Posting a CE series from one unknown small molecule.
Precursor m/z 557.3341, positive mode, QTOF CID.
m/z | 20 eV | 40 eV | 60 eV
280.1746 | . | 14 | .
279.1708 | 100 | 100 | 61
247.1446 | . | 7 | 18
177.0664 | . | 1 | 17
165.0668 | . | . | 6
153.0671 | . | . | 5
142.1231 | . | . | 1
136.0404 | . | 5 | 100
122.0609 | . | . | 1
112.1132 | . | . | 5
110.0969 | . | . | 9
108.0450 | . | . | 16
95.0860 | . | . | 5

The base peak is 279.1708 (C15H23N2O3+) when the collision energy is low and 136.0404 (C7H6NO2+) when it is high.
Question: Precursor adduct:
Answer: [2M+H]+
Question: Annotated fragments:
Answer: 279.1708 C15H23N2O3+, 247.1446 C14H19N2O2+, 177.0664 C9H9N2O2+, 136.0404 C7H6NO2+, 108.0450 C6H6NO+
Question: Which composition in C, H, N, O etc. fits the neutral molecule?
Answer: C15H22N2O3
Question: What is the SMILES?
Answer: COCC1CCCN(C(=O)c2cc(C)nc(O)c2)CC1
